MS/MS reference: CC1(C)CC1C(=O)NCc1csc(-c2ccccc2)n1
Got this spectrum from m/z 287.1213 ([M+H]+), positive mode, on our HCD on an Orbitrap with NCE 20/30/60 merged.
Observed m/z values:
strong (>30%): 97.065 174.037 191.064
medium (5-30%): 41.038 69.070 70.995 79.054 104.049 231.091 287.121
weak (<5%): 43.018 55.018
